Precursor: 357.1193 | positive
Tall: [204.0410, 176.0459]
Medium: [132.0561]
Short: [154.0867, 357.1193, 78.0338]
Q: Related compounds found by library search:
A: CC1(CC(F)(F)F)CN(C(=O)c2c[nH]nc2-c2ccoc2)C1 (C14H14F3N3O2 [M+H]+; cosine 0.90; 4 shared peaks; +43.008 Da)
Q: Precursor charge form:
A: [M+H]+
Q: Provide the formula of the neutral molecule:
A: C17H16N4O5
Q: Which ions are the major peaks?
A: 204.0410 C9H6N3O3+; 176.0459 C8H6N3O2+; 132.0561 C7H6N3+
Q: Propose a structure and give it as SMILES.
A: COc1cc(NC(=O)Cn2c(-c3ccccn3)noc2=O)cc(OC)c1
Q: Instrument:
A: Bruker timsTOF Pro 2
Q: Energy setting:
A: 20 eV
Q: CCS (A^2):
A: 188.1
